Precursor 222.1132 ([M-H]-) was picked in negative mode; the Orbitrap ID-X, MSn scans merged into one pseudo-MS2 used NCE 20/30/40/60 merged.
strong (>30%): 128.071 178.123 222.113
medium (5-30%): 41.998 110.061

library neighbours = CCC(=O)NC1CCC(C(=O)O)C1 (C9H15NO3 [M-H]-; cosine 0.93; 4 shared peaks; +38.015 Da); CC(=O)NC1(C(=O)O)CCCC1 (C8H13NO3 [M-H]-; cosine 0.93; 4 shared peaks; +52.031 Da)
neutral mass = 223.1208
formula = C12H17NO3
fragments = 178.123 C11H16NO-; 128.071 C6H10NO2-; 41.998 CNO-
neutral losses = CO2 (carbon dioxide) to 178.123
groups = carboxylic acid, amide, piperidine
smiles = O=C(O)C1CCCN(C(=O)C2CC=CC2)C1
